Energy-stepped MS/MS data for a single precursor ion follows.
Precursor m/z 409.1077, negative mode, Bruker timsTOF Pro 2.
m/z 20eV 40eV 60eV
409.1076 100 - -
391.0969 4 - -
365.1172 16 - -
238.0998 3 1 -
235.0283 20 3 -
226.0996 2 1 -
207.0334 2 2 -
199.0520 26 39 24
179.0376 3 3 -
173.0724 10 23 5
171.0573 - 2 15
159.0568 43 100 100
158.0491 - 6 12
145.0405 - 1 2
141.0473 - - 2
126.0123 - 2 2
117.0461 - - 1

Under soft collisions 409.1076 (C21H18ClN4O3-) leads; under hard collisions 159.0568 (C9H7N2O-) leads.
Q: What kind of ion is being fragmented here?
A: [M-H]-
Q: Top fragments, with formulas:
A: 365.1172 C20H18ClN4O-, 235.0283 C11H8ClN2O2-, 199.0520 C11H7N2O2-, 173.0724 C10H9N2O-, 171.0573 C10H7N2O-, 159.0568 C9H7N2O-
Q: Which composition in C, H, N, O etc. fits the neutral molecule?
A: C21H19ClN4O3
Q: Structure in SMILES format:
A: Cc1nc2ccccc2c(=O)n1CC(=O)NC1CCN(c2ccc(Cl)cc2)C1=O
Q: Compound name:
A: N-[1-(4-chlorophenyl)-2-oxopyrrolidin-3-yl]-2-(2-methyl-4-oxo-3,4-dihydroquinazolin-3-yl)acetamide
